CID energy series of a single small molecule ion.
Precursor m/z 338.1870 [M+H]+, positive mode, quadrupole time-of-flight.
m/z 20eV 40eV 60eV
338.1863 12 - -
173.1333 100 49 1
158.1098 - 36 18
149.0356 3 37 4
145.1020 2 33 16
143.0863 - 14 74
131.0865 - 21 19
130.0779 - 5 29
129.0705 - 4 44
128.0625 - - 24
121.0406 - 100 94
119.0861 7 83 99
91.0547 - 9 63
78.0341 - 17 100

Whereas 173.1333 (C13H17+) is the most intense fragment under gentle conditions, 78.0341 (C5H4N+) prevails under harsh ones.
Which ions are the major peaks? 173.1333 C13H17+; 158.1098 C12H14+; 149.0356 C7H5N2O2+; 145.1020 C11H13+; 143.0863 C11H11+; 131.0865 C10H11+; 130.0779 C10H10+; 129.0705 C10H9+
Based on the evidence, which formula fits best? C20H23N3O2
Canonical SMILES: Cc1cccc(C2CCCCN2C(=O)c2ccc(C(N)=O)cn2)c1C
Structure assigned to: 6-[2-(2,3-dimethylphenyl)piperidine-1-carbonyl]pyridine-3-carboxamide
